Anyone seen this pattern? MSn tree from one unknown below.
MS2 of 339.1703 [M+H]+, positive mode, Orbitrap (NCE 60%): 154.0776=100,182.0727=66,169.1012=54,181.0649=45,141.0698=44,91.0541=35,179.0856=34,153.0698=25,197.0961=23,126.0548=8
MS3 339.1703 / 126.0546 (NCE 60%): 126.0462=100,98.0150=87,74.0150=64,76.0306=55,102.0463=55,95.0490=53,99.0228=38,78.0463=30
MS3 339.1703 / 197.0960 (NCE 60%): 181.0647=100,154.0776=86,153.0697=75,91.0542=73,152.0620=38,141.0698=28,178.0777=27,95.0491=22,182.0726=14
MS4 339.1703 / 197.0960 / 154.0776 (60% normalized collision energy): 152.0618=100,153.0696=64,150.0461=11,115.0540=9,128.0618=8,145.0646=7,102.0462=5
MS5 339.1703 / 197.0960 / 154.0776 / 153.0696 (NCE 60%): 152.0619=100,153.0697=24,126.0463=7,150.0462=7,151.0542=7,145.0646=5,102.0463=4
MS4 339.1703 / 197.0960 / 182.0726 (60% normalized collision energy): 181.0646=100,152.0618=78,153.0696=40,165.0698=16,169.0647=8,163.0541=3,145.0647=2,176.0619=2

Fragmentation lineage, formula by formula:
C20H23N2O3+, minus C14H15NO gives C6H8NO2+
C20H23N2O3+, minus C6H10N2O2 gives C14H13O+, minus C2H3O gives C12H10+, minus H gives C12H9+
C20H23N2O3+, minus C6H10N2O2 gives C14H13O+, minus CH3 gives C13H10O+
FORMULA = C20H22N2O3
SMILES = N1CCC(C(=O)NCc2ccccc2Oc2ccc(C)cc2)CC1=O
